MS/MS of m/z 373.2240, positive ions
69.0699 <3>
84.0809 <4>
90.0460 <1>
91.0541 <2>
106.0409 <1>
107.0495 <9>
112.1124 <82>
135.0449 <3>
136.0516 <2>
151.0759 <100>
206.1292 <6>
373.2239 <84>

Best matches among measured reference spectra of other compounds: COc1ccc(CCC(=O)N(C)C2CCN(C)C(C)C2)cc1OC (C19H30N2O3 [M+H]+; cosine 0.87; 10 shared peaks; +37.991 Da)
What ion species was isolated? [M+H]+
Calculate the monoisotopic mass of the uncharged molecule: 372.2161
Candidate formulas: C20H28N4O3 (+1.6 ppm), C14H29N8O2P (+4.3 ppm), C15H28F4N4O2 (+5.1 ppm); 48 CHNOPSFCl formulas within 10 ppm
Identify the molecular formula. C20H28N4O3
Top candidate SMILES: COc1ccc(CNC(=O)c2cnn(CCN3CCCCC3)c2)cc1OC
Which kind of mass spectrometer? Bruker timsTOF Pro 2
CE: 20/40/60 eV combined
CCS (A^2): 203.3
